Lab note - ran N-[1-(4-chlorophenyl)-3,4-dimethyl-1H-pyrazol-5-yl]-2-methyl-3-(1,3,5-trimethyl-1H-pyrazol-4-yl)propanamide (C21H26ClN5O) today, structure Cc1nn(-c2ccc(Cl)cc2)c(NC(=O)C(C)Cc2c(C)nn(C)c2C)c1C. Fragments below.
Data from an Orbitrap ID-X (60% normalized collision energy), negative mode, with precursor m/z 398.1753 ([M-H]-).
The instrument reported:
big peaks:
126.9956, 136.0516 [C6H6N3O-], 220.0647 [C11H11ClN3-]
mid-size peaks:
41.9984 [CNO-], 52.0191 [C3H2N-], 109.0772 [C6H9N2-], 110.0724 [C5H8N3-], 121.0408 [C6H5N2O-], 126.0117, 151.0069, 175.0070, 182.0378, 211.0752, 260.0597 [C13H11ClN3O-]
small peaks:
233.0488 [C12H10ClN2O-], 258.0805 [C14H13ClN3-]
